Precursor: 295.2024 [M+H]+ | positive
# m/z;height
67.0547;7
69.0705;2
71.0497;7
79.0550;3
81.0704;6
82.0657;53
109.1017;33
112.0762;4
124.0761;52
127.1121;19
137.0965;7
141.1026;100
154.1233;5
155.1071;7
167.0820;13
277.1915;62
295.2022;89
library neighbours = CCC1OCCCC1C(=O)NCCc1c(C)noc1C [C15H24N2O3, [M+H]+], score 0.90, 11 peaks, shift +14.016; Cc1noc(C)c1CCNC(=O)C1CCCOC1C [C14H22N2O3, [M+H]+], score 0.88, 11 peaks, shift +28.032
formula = C16H26N2O3
neutral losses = H2O (water) to 277.1915
smiles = Cc1noc(C)c1CCNC(=O)C1CCCOC1C(C)C
instrument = Bruker timsTOF Pro 2
collision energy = 20/40/60 eV combined
ccs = 168.9
